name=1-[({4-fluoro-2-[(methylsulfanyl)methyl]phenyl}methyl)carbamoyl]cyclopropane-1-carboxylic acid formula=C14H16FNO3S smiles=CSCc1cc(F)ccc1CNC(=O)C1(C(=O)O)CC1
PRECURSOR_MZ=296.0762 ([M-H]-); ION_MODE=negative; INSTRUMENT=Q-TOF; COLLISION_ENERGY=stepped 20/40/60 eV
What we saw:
84.046 (37), 134.042 (10), 175.057 (3), 204.084 (27), 206.099 (100), 218.099 (17), 237.063 (18), 252.086 (9), 296.076 (49)
CCS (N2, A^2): 169.4
